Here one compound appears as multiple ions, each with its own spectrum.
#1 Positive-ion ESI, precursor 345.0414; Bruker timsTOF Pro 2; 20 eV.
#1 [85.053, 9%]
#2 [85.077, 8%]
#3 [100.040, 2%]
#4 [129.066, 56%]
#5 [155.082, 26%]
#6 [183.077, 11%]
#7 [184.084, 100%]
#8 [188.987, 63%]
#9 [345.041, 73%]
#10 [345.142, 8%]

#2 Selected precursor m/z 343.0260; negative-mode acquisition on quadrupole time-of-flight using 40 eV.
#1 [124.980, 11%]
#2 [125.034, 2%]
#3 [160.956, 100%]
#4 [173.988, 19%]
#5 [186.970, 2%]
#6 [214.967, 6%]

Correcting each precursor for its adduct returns 344.0341 from 345.0414 as [M+H]+; 344.0333 from 343.0260 as [M-H]-.
Formula:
C14H14Cl2N2O4
Major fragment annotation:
from the [M+H]+ precursor, 188.987 C8H7Cl2O+; 184.084 C8H12N2O3+; 183.077 C8H11N2O3+; 155.082 C7H11N2O2+; 129.066 C5H9N2O2+
Identify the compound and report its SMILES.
CC(Oc1ccc(Cl)c(Cl)c1)C(=O)N1CC2(CNC(=O)O2)C1
